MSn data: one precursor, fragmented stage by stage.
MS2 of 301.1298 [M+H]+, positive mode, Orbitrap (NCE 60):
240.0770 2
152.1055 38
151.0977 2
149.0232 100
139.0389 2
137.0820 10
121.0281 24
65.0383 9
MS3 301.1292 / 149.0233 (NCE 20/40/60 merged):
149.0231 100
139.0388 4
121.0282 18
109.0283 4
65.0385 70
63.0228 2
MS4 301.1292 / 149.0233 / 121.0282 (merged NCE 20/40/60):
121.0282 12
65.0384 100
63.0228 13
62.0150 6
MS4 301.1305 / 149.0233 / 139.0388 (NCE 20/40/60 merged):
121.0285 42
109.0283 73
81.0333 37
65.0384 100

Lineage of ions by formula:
C15H17N4O3+, minus C7H12N4 gives C8H5O3+, minus CO gives C7H5O2+
Which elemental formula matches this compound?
C15H16N4O3
Output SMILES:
CN(C)c1nccc(CNC(=O)c2ccc3c(c2)OCO3)n1
